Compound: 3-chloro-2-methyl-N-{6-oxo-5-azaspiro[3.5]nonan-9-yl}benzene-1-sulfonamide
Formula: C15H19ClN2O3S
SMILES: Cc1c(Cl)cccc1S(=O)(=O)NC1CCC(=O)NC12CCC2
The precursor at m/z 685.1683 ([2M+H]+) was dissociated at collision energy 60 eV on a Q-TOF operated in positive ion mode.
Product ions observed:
- 82.0649 | 0.07
- 94.0651 | 0.12
- 95.0855 | 0.12
- 96.0805 | 0.05
- 110.0973 | 0.11
- 120.0805 | 0.04
- 121.0634 | 0.05
- 121.0679 | 0.04
- 125.0152 | 0.19
- 138.0916 | 1.00
- 266.9988 | 0.08
